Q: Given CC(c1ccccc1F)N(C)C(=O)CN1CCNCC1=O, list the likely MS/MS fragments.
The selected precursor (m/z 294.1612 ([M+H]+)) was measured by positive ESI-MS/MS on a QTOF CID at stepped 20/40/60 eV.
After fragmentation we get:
strong (>30%): 85.0765 123.0601 141.0667
medium (5-30%): 77.0384 103.0522 103.0553 113.0722 146.0718
weak (<5%): 117.0443 124.0685 140.0745 142.0625 154.1023 225.0585
